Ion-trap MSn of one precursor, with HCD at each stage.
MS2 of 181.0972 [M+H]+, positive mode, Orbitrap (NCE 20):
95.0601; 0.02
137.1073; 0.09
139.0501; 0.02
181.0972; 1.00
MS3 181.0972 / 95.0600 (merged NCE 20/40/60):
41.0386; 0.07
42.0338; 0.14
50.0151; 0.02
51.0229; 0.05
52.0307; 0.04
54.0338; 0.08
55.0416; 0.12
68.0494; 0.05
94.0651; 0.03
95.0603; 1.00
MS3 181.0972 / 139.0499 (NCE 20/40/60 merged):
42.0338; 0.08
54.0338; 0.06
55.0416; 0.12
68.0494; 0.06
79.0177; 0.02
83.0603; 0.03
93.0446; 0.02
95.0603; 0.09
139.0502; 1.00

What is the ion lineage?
C9H13N2O2+, minus C4H6O2 gives C5H7N2+
C9H13N2O2+, minus C3H6 gives C6H7N2O2+
FORMULA: C9H12N2O2
SMILES: Cn1nc2c(c1C(=O)O)CCCC2
NAME: 2-Methyl-4,5,6,7-tetrahydro-2H-indazole-3-carboxylic acid
